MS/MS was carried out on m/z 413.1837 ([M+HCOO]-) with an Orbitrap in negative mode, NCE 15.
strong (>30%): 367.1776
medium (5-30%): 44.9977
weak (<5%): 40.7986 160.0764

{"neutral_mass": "368.1848", "precursor_ion": "C21H25N4O5-", "fragments": "367.1776 C20H23N4O3-", "neutral_losses": "CH2O2 (formic acid from the adduct) to 367.1776", "formula": "C20H24N4O3", "rdbe": "11", "groups": "amide; lactam; alcohol; benzene ring; pyrazole", "smiles": "O=C1CCc2cc(CC(=O)NC3CC(Cn4cccn4)CC3O)ccc2N1"}
